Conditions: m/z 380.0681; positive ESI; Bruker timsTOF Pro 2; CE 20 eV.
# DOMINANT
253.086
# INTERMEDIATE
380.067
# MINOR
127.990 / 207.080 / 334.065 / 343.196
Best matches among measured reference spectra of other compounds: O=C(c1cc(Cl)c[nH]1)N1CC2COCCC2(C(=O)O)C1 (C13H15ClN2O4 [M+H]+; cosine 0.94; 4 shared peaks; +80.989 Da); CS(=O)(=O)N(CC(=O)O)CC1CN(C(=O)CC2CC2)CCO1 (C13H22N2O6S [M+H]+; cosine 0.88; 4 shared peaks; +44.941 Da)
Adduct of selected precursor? [M+H]+
Formula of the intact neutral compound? C13H18ClN3O6S
Calculated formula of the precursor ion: C13H19ClN3O6S+
Determine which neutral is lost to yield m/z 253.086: C5H2ClNO
SMILES: CS(=O)(=O)N(CC(=O)O)CC1CN(C(=O)c2cc(Cl)c[nH]2)CCO1
What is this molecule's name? 2-(N-{[4-(4-chloro-1H-pyrrole-2-carbonyl)morpholin-2-yl]methyl}methanesulfonamido)acetic acid
